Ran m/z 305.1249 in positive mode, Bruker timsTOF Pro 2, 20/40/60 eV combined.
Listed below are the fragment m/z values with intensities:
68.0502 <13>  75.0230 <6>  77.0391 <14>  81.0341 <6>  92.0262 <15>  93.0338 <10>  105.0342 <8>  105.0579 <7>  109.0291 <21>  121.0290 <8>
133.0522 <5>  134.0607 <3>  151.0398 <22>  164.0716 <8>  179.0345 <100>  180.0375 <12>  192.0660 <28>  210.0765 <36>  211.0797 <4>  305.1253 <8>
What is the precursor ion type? [M+H]+
Based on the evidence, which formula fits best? C14H16N4O4
Write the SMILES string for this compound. C(=O)(O)COc1cccc(C(=O)N(C)Cc2cn(C)nn2)c1
